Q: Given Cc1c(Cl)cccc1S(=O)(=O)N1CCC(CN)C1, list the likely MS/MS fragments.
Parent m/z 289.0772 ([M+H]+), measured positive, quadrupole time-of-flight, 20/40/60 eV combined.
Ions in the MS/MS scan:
82.0655: 11 = C5H8N+; 89.0388: 15 = C7H5+; 98.9997: 9; 125.0156: 96 = C7H6Cl+; 139.0317: 2; 153.0217: 2; 188.9778: 20 = C7H6ClO2S+; 218.0041: 41 = C8H9ClNO2S+; 272.0510: 42 = C12H15ClNO2S+; 289.0778: 100 = C12H18ClN2O2S+
